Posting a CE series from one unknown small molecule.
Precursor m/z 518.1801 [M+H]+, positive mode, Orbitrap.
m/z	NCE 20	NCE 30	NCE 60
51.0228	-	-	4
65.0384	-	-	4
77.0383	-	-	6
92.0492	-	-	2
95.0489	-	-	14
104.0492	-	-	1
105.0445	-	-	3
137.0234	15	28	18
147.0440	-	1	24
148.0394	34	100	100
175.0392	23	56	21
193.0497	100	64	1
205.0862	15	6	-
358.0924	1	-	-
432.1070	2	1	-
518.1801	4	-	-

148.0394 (C8H6NO2+) becomes the base peak at high energy, while 193.0497 (C10H9O4+) holds that role at low energy.
{"formula": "C29H27NO8", "class": "Benzophenones", "smiles": "O=C(O)CCc1cc(C(=O)c2ccc(OC3CCCC3)cc2O)ccc1OCc1ccc2c(=O)[nH]oc2c1"}
